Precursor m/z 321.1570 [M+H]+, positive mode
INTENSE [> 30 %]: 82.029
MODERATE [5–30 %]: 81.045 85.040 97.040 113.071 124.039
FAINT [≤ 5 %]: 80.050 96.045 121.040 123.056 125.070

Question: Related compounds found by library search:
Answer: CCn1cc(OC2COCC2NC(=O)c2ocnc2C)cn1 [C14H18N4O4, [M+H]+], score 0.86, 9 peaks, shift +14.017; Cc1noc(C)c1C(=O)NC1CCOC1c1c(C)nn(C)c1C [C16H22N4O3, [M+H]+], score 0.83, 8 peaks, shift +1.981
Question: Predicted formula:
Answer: C15H20N4O4
Question: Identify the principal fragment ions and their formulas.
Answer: 124.039 C6H6NO2+, 113.071 C5H9N2O+, 82.029 C4H4NO+
Question: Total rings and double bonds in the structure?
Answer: 8
Question: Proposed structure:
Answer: CCn1cc(OC2COCC2NC(=O)c2c(C)noc2C)cn1
Question: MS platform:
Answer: Bruker timsTOF Pro 2
Question: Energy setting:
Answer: 60 eV
Question: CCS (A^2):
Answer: 173.9
